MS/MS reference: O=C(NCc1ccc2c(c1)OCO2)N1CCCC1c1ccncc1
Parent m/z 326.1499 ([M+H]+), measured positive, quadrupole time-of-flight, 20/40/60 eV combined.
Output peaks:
strong (>30%): 135.045 147.092 326.150
medium (5-30%): 70.065 80.049 191.106
weak (<5%): 77.038 149.107
